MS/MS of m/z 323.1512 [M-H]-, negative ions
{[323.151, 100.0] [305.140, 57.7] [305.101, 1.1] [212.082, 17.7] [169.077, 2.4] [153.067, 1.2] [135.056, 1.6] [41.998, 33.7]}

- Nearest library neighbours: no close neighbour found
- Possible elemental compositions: C18H20N4O2 (-0.5 ppm), C10H22ClFN8O (-1.3 ppm), C15H29FO2S2 (-2.5 ppm), C13H23F3N4S (-3.3 ppm), C17H24O6 (+3.7 ppm); 18 CHNOPSFCl formulas within 5 ppm
- Which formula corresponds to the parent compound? C18H20N4O2
- Major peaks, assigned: 305.140 C18H17N4O-, 212.082 C12H10N3O-, 41.998 CNO-
- Ring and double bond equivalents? 11
- Identify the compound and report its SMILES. Cc1ccc(-c2ccc(C(=O)NC3CCC(C(N)=O)C3)cc2)nn1
- Which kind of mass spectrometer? Orbitrap ID-X
- Collision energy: NCE 20/30/60 merged
